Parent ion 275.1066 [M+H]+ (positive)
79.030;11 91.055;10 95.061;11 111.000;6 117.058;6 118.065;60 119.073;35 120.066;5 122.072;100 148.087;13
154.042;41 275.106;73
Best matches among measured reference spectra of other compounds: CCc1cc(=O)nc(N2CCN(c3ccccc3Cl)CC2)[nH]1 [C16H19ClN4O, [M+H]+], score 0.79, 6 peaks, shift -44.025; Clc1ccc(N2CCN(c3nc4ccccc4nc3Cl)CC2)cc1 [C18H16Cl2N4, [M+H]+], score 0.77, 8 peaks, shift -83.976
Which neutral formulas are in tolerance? C14H15ClN4 (+2.9 ppm), C14H14F4O (+4.5 ppm), C17H13F3 (+8.7 ppm); 35 CHNOPSFCl formulas within 10 ppm
Which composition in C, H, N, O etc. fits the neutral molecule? C14H15ClN4
Double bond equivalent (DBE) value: 9
Proposed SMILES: c1cnc(N2CCN(c3cccc(Cl)c3)CC2)cn1
Which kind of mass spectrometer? Bruker timsTOF Pro 2
Energy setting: stepped 20/40/60 eV
CCS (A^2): 164.7
